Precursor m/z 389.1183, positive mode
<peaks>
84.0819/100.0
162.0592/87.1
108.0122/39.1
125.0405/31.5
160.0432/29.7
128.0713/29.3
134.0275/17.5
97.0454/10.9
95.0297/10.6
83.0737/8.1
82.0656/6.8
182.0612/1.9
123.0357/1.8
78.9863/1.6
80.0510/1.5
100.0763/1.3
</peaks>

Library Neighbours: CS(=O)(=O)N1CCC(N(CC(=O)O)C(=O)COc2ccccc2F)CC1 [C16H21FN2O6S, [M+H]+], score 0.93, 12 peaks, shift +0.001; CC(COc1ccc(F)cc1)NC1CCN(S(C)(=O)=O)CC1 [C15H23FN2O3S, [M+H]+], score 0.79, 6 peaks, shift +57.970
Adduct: [M+H]+
Formula: C16H21FN2O6S
Precursor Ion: C16H22FN2O6S+
Fragments: 162.0592 C6H12NO2S+, 108.0122 C2H6NO2S+, 84.0819 C5H10N+
Smiles: CS(=O)(=O)N1CCC(N(CC(=O)O)C(=O)COc2ccc(F)cc2)CC1
Instrument: Bruker timsTOF Pro 2
Collision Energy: 40 eV
Ccs: 190.3
